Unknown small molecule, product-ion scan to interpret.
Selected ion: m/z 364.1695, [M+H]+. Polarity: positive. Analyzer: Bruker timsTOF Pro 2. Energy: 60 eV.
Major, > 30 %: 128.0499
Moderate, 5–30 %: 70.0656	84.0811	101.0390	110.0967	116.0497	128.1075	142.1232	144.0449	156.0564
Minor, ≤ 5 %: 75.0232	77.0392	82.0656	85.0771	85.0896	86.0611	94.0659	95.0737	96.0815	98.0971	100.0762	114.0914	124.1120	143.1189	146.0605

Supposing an [M+H]+ ion, M works out to 364.1695 - 1.0073 = 363.1622 Da.
Accurate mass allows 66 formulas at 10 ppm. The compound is C18H25N3O3S (+1.5 ppm, 8 rings plus double bonds).
Formulas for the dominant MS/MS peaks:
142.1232 C8H16NO+, loss of C10H10N2O2S
128.1075 C7H14NO+, loss of C11H12N2O2S
128.0499 C9H6N+, loss of C9H20N2O3S
110.0967 C7H12N+, loss of C11H14N2O3S
98.0971 C6H12N+, loss of C12H14N2O3S
84.0811 C5H10N+, loss of C13H16N2O3S
70.0656 C4H8N+, loss of C14H18N2O3S
Substructures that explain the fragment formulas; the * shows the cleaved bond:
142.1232 *CCN1CC(C)OC(C)C1
128.1075 *CN1CC(C)OC(C)C1
128.0499 *c1cccc2cnccc12
This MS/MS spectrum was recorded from CC1CN(CCN(C)S(=O)(=O)c2cccc3cnccc23)CC(C)O1, which has the formula C18H25N3O3S.
